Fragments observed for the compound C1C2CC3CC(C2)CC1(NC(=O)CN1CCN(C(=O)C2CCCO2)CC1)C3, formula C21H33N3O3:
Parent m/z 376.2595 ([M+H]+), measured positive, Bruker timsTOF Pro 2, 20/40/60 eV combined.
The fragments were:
376.2601 / 1000; 135.1174 / 804; 197.1291 / 492; 99.0919 / 193; 93.0700 / 121; 107.0856 / 95; 79.0543 / 77; 278.2232 / 66; 71.0491 / 58; 240.1347 / 42; 77.0385 / 35; 169.1340 / 28
CCS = 204.4
